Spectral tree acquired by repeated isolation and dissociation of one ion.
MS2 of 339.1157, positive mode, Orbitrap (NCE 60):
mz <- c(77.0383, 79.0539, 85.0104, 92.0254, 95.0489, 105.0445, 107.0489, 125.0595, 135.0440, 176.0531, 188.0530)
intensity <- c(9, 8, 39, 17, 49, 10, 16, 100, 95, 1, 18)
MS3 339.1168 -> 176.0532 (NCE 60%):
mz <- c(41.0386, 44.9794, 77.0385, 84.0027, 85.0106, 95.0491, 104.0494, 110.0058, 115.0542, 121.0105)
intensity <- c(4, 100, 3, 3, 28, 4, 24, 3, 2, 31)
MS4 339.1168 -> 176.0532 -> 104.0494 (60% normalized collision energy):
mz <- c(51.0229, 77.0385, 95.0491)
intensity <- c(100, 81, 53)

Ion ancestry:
C19H19N2O2S+ -(C9H9NO2)-> C10H10NS+ -(C3H4S)-> C7H6N+
Question: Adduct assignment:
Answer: [M+H]+
Question: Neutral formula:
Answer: C19H18N2O2S
Question: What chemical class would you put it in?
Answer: Benzene and substituted derivatives
Question: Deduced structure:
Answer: COc1cccc(C(=O)NCCc2csc(-c3ccccc3)n2)c1
